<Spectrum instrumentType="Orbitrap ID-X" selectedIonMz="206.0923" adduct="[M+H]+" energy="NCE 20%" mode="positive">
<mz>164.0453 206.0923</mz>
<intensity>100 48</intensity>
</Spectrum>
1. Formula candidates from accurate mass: C10H11N3O2 (-0.5 ppm), C5H12ClN7 (+3.7 ppm)
2. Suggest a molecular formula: C10H11N3O2
3. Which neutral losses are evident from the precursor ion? C3H6 (propene) to 164.0453
4. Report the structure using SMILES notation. CC(C)n1ncc2cc(C(=O)O)cnc21
